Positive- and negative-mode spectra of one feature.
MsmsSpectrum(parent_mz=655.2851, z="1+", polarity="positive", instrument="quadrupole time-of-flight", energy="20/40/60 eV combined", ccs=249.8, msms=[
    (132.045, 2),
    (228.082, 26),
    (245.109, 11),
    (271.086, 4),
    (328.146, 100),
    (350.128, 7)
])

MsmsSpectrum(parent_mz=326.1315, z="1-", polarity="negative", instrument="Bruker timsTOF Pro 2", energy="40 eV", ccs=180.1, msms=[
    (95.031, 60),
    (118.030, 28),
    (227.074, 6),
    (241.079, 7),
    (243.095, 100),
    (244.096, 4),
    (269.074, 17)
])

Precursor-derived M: 327.1389 from 655.2851 as [2M+H]+, 327.1388 from 326.1315 as [M-H]-.
Which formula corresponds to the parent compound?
C18H18FN3O2
Note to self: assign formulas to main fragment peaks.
from the [M-H]- precursor, 269.074 C15H10FN2O2-; 243.095 C14H12FN2O-; 241.079 C14H10FN2O-; 118.030 C7H4NO-; 95.031 C6H4F-
Which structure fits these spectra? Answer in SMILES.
O=C(NCc1cccc(NC(=O)c2ccc(F)cc2)c1)NC1CC1
